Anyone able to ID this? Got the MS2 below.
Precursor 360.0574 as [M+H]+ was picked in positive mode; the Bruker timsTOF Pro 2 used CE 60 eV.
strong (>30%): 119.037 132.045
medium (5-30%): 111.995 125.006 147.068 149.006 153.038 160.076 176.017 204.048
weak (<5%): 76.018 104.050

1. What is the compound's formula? C17H14ClN3O2S
2. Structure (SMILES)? CCOc1ccc(-c2nc(C(=O)Nc3ccc(Cl)cn3)cs2)cc1
